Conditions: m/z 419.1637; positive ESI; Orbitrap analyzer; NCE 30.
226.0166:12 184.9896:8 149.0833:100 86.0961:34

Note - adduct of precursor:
[M+H]+
What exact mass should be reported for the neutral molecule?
418.1562
Candidate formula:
C21H26N2O5S
Peak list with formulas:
226.0166 C9H8NO4S+; 184.9896 C7H5O4S+; 149.0833 C9H11NO+; 86.0961 C5H12N+
RDBE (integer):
10
What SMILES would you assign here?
COc1ccccc1C(CNS(=O)(=O)c1ccc2c(c1)OCO2)N1CCCCC1
